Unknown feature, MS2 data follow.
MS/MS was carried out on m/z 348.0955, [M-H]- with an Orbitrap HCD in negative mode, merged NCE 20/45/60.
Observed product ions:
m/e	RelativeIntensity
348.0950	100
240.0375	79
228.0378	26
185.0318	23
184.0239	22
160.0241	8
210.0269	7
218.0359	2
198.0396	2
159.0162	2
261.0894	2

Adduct [M-H]- -> M = 348.0955 + 1.0073 = 349.1028 Da
Elemental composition C17H14F3N3O2 (-3.0 ppm, RDBE 11), picked from 44 formulas within 5 ppm.
MS2 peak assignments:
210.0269 C9H3F3N3-, loss of C8H10O2
185.0318 C8H4F3N2-, loss of C9H9NO2
184.0239 C8H3F3N2-, loss of C9H10NO2
Structural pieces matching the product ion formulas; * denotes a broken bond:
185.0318 *c1ccc2nc(C(F)(F)F)[nH]c2c1
184.0239 *c1ccc2nc(C(F)(F)F)[nH]c2c1
Formula C17H14F3N3O2 - structure O=C(NCCc1ccc(O)cc1)c1ccc2nc(C(F)(F)F)[nH]c2c1.
